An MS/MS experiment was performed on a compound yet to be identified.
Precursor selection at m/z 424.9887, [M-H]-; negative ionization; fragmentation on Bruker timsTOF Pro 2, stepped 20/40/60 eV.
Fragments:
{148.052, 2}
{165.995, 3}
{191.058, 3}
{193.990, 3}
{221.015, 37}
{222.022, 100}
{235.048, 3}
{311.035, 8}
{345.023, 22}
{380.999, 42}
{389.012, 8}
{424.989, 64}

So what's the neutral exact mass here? 425.9956. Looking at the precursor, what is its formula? C16H11Cl2N4O4S-. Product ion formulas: 389.012 C16H10ClN4O4S-; 380.999 C15H11Cl2N4O2S-; 345.023 C15H10ClN4O2S-; 235.048 C9H7N4O4-; 191.058 C8H7N4O2-. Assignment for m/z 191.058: C8H7N4O2-. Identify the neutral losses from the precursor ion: ClH (hydrogen chloride) to 389.012; CO2 (carbon dioxide) to 380.999. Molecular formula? C16H12Cl2N4O4S. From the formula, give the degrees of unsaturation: 12. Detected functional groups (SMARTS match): carboxylic acid, phenol, thioether, benzene ring, pyrimidine, aryl chloride. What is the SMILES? O=C(O)CCc1nc2c(=O)[nH]c(SCc3c(Cl)cccc3Cl)nc2nc1O.
